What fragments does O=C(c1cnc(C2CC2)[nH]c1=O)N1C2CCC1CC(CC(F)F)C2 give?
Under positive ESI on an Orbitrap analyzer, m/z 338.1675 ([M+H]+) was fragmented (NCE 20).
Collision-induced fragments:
176.1245:25 180.0767:7 338.1671:100
